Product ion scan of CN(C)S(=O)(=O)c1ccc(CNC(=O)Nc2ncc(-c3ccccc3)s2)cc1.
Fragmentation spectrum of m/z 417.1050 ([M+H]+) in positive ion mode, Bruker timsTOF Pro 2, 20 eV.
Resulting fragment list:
134.0973 = 0.03 | 177.0490 = 1.00 | 203.0282 = 0.16
374.1000 = 0.07 | 417.1059 = 0.82
